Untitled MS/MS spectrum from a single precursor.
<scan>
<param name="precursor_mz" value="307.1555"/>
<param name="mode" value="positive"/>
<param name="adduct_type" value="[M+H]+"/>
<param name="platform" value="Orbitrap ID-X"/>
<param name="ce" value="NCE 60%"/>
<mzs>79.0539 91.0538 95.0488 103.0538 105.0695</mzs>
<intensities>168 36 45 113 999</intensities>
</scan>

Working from [M+H]+: M = 307.1555 - 1.0073 = 306.1482 Da.
Taking C18H18N4O from the 14 candidates at 5 ppm (+0.5 ppm error, RDBE 12).
Peak-by-peak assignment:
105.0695 C8H9+, loss of C10H10N4O
103.0538 C8H7+, loss of C10H12N4O
91.0538 C7H7+, loss of C11H12N4O; benzyl/tropylium
79.0539 C6H7+, loss of C12H12N4O
Substructures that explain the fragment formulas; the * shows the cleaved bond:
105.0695 *CCc1ccccc1
103.0538 *CCc1ccccc1
The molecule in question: 6-benzyl-3-(phenethylamino)-1,2,4-triazin-5(4H)-one (C18H18N4O), SMILES O=c1nc(NCCc2ccccc2)[nH]nc1Cc1ccccc1.
